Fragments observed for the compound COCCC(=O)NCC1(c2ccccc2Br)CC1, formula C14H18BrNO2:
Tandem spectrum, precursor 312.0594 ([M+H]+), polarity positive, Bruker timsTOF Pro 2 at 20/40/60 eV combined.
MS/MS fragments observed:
[
104.071 17 (C4H10NO2+)
115.055 41 (C9H7+)
128.062 16 (C10H8+)
129.070 75 (C10H9+)
130.078 100 (C10H10+)
132.082 11
226.023 43 (C10H13BrN+)
]
Collision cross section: 159.3
